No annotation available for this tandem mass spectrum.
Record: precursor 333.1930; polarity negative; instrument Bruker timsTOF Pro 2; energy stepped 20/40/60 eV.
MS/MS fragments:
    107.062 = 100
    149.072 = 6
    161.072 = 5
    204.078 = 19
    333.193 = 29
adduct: [M-H]-
formula: C17H26N4O3
groups: amide, urea, pyridine, piperidine
smiles: CCOC1CCCN(C(=O)NCCC(=O)Nc2ccc(C)cn2)C1
